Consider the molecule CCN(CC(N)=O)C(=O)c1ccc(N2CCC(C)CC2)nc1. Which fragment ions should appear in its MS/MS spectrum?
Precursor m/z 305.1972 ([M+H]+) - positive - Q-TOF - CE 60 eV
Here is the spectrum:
mz_array = np.array([78.035,98.098,105.046,133.041,161.108,175.124,176.131,203.119])
intensity_array = np.array([602,803,278,614,278,354,518,1000])
ion = ["C5H4N+","C6H12N+","C6H5N2+","C7H5N2O+","C10H13N2+","C11H15N2+","C11H16N2+","C12H15N2O+"]
